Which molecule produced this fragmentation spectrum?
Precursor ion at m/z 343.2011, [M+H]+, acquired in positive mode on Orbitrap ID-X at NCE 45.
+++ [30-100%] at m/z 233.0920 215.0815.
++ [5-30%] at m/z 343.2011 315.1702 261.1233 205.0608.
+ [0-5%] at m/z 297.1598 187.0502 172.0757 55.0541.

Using [M+H]+, the arithmetic 343.2011 - 1.0073 gives 342.1938 Da for M.
Searched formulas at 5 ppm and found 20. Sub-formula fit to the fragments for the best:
C10H24F2N8O3 -0.3 ppm, 95%
C20H26N2O3 -1.5 ppm, 100%
C11H28FN6O3P -1.8 ppm, 97%
Final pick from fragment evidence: C20H26N2O3, at -1.5 ppm, RDBE 9.
Diagnostic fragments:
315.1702 C18H23N2O3+, loss of ethylene (C2H4)
297.1598 C18H21N2O2+, loss of ethanol (C2H6O)
261.1233 C14H17N2O3+, loss of C6H10
233.0920 C12H13N2O3+, loss of C8H14
215.0815 C12H11N2O2+, loss of C8H16O
Substructure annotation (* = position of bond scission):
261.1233 *Nc1c(C(=O)OCC)cnc2ccc(OCC)cc12
It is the C20H26N2O3 compound drawn as CCOC(=O)c1cnc2ccc(OCC)cc2c1NC1CCCCC1.
